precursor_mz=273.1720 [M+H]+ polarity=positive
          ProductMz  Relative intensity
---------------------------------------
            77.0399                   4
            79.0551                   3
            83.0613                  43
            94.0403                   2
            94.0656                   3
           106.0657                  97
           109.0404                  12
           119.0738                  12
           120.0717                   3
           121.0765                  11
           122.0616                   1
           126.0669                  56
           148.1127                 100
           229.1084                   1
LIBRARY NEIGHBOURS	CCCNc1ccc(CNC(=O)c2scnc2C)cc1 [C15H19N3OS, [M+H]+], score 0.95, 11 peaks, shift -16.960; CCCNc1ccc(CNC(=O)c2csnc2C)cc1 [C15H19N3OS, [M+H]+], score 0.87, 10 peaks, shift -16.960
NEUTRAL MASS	272.1637
CANDIDATE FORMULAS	C15H20N4O (+3.7 ppm), C9H22F2N4O3 (-4.7 ppm), C14H24O5 (+8.6 ppm), C12H24N4OS (-8.7 ppm), C8H17FN10 (+9.4 ppm); 11 CHNOPSFCl formulas within 10 ppm
FORMULA	C15H20N4O
DIAGNOSTIC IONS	77.0399 = phenyl
SMILES	CCCNc1ccc(CNC(=O)c2ccnn2C)cc1
INSTRUMENT	Bruker timsTOF Pro 2
COLLISION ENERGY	40 eV
CCS	178.9
